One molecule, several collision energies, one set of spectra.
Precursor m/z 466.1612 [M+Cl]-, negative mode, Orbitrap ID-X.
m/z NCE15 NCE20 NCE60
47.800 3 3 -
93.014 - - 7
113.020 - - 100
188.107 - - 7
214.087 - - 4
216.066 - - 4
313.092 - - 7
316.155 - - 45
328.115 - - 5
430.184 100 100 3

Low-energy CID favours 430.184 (C24H26F2NO4-), whereas high-energy CID favours 113.020 (C6H3F2-).
Question: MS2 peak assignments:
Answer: 430.184 C24H26F2NO4-; 316.155 C18H22NO4-; 113.020 C6H3F2-
Question: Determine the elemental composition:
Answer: C24H27F2NO4
Question: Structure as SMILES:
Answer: CC1=C(C(=O)OCC2CCCO2)C(c2ccc(F)c(F)c2)C2=C(CC(C)(C)CC2=O)N1
